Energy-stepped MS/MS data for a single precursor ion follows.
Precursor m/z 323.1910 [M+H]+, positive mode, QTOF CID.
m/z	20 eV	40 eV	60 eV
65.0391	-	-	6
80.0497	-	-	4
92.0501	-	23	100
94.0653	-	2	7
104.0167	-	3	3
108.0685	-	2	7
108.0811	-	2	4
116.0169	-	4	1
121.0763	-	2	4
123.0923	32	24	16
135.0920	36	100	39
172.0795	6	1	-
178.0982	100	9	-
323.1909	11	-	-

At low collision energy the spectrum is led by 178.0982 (C9H12N3O+); at high energy, 92.0501 (C6H6N+) takes over.
Question: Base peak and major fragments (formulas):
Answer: 178.0982 C9H12N3O+, 135.0920 C8H11N2+, 123.0923 C7H11N2+, 92.0501 C6H6N+
Question: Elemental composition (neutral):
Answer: C16H26N4OS
Question: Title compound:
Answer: N-{[2-(dimethylamino)pyridin-3-yl]methyl}-2-(propan-2-yl)thiomorpholine-4-carboxamide
Question: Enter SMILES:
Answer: CC(C)C1CN(C(=O)NCc2cccnc2N(C)C)CCS1
